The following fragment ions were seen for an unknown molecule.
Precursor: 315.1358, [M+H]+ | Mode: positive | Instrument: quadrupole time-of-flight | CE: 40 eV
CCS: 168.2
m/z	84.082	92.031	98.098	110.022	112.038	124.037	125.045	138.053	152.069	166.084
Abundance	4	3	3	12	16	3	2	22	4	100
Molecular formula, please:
C12H21F3N2O2S
Functional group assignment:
tertiary amine, sulfonamide, piperidine, trifluoromethyl
Candidate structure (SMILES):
O=S(=O)(NC1CCCC1)C1CCCN(CC(F)(F)F)C1
